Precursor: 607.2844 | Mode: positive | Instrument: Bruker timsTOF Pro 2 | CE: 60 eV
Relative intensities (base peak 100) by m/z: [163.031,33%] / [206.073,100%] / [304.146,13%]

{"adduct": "[2M+H]+", "neutral_mass": "303.1383", "formula": "C16H18FN3O2", "smiles": "CC1(C2CC2)COCCN1C(=O)c1ccc2[nH]cnc2c1F"}
